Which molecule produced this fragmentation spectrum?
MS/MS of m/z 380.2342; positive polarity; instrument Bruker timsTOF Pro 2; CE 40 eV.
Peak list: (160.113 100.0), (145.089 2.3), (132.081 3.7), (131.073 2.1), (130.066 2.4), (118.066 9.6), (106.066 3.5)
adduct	[M+H]+
formula	C23H29N3O2
smiles	CCNC(=O)c1ccc(CNC(=O)CCN2c3ccccc3CCC2C)cc1
